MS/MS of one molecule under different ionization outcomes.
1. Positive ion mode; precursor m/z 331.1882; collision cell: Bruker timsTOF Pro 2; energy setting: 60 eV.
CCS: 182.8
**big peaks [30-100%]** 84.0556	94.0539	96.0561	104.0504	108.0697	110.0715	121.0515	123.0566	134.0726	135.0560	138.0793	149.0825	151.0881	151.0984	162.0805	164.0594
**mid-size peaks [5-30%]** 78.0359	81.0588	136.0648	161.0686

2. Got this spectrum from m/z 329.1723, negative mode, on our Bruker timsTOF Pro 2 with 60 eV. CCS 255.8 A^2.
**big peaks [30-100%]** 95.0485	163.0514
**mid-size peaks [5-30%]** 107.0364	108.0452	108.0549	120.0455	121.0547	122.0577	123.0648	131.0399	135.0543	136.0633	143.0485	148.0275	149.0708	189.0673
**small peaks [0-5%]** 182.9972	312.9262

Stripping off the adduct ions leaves 330.1809 from 331.1882 as [M+H]+, 330.1796 from 329.1723 as [M-H]-.
Formula	C16H22N6O2
Fragments	from the [M+H]+ precursor, 151.0984 C7H11N4+; 135.0560 C7H7N2O+; 110.0715 C5H8N3+; 104.0504 C7H6N+; 96.0561 C4H6N3+
Smiles	CCc1nc(OC)ccc1NC(=O)C1Cn2c(C)nnc2CN1C
